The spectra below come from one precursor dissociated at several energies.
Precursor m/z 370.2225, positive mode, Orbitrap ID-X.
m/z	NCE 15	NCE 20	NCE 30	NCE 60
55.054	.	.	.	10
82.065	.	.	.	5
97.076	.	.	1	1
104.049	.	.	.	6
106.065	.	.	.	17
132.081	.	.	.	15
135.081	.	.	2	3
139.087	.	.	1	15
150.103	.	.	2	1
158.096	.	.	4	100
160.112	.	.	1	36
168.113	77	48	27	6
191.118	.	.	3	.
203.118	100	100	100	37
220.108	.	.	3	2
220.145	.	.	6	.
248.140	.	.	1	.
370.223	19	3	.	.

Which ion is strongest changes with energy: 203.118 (C12H15N2O+) at the low end, 158.096 (C11H12N+) at the high end.
1. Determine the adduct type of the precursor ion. [M+H]+
2. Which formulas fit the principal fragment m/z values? 203.118 C12H15N2O+, 168.113 C8H14N3O+, 160.112 C11H14N+, 158.096 C11H12N+, 139.087 C7H11N2O+, 132.081 C9H10N+, 106.065 C7H8N+, 55.054 C4H7+
3. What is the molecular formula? C20H27N5O2
4. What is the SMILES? Cc1noc(C2CCCN(C(=O)NCC3CCN(c4ccccc4)C3)C2)n1
